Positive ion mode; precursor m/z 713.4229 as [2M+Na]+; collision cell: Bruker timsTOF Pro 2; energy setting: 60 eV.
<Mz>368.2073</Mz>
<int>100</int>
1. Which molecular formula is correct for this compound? C18H27N5O2
2. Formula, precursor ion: C36H54N10NaO4+
